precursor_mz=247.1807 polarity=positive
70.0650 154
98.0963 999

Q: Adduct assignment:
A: [M+H]+
Q: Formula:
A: C15H22N2O
Q: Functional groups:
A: amide, tertiary amine, benzene ring, piperidine
Q: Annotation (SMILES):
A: Cc1cccc(C)c1NC(=O)C1CCCCN1C
Q: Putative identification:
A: mepivacaine
Q: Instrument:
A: Orbitrap ID-X
Q: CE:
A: NCE 60
